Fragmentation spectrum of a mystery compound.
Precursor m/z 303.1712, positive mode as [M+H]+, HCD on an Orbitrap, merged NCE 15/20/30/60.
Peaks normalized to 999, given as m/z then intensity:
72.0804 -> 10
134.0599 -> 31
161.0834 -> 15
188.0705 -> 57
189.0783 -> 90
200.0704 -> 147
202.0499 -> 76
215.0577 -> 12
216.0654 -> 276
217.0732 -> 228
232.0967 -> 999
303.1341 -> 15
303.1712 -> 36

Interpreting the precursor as [M+H]+ gives M = 303.1712 - 1.0073, i.e. 302.1639 Da.
Filtering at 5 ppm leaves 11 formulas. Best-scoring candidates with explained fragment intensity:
C9H24ClFN6O2 +2.0 ppm, 81%
C17H22N2O3 +2.9 ppm, 100%
C15H24F2N2S +3.6 ppm, 82%
Result: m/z 200.0704 explained (C12H10NO2+, C17H22N2O3); not explained (C15H24F2N2S).
Fragments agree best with C17H22N2O3, which has 8 rings plus double bonds and a +2.9 ppm error.
Sub-formulas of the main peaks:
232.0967 C13H14NO3+, loss of pyrrolidine (C4H9N)
217.0732 C12H11NO3+, loss of C5H12N
216.0654 C12H10NO3+, loss of C5H13N
202.0499 C11H8NO3+, loss of C6H15N
200.0704 C12H10NO2+, loss of C5H13NO
189.0783 C11H11NO2+, loss of C6H12NO
188.0705 C11H10NO2+, loss of C6H13NO
Bond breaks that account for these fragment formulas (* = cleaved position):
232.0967 *Cc1c(C)[nH]c2c(OC)ccc(OC)c2c1=O
217.0732 *c1c(C)[nH]c2c(OC)ccc(OC)c2c1=O
216.0654 *c1c(C)[nH]c2c(OC)ccc(OC)c2c1=O
Pretty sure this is COc1ccc(OC)c2c(=O)c(CN3CCCC3)c(C)[nH]c12 - formula checks out as C17H22N2O3.
